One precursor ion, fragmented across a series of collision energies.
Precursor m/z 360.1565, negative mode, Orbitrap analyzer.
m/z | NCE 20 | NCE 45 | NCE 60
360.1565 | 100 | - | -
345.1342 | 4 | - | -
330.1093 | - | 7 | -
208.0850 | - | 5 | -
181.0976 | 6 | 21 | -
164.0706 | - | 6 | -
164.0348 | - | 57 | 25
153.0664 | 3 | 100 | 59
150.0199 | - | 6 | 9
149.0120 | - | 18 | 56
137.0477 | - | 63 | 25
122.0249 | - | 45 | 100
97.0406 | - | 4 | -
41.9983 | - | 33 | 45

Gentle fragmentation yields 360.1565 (C18H22N3O5-) as the main ion, while stronger fragmentation makes 122.0249 (C6H4NO2-) the main ion.
What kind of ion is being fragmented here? [M-H]-. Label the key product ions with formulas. 181.0976 C9H13N2O2-; 164.0348 C8H6NO3-; 153.0664 C7H9N2O2-; 149.0120 C7H3NO3-; 137.0477 C7H7NO2-; 122.0249 C6H4NO2-; 41.9983 CNO-. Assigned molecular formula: C18H23N3O5. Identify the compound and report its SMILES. N1C(=O)N(C(C)C(=O)Nc2ccc(OC)c(OC)c2)C(=O)C12CCCC2.
